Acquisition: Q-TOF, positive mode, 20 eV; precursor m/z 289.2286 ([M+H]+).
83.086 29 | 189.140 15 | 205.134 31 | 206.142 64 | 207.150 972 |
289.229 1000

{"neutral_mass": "288.2202", "formula": "C18H28N2O", "fragments": "207.150 C12H19N2O+; 206.142 C12H18N2O+; 205.134 C12H17N2O+", "smiles": "N(c1ccccc1N1CCC(CO)CC1)C(C)C1CCC1"}
